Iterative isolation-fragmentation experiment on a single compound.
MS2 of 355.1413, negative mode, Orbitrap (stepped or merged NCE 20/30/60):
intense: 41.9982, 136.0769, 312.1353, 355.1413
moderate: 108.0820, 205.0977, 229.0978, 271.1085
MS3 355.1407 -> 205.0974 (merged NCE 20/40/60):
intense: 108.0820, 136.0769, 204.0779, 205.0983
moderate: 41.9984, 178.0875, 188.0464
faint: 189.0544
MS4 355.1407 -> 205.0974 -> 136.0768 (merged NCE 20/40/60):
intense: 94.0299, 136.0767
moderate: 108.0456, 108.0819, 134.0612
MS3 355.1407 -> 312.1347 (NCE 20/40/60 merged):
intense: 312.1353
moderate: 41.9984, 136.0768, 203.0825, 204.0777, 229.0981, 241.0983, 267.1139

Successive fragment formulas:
C18H19N4O4- -(C7H6N2O2)-> C11H13N2O2- -(C3H3NO)-> C8H10NO-
C18H19N4O4- -(CHNO)-> C17H18N3O3-
adduct	[M-H]-
formula	C18H20N4O4
smiles	c1nc(C(N)=O)c(C2C3CC2N(C(=O)c2cc(C(C)C)[nH]c(=O)c2)C3)o1
